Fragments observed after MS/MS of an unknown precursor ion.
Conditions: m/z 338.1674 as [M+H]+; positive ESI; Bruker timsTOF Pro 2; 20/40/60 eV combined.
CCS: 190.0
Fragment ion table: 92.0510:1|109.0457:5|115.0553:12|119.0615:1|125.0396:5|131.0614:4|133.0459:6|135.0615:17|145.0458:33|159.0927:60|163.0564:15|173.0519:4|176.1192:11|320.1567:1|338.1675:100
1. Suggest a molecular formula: C20H20FN3O
2. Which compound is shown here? N-[3-(1H-1,3-benzodiazol-2-yl)propyl]-2-(4-fluorophenyl)cyclopropane-1-carboxamide
3. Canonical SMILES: O=C(NCCCc1nc2ccccc2[nH]1)C1CC1c1ccc(F)cc1
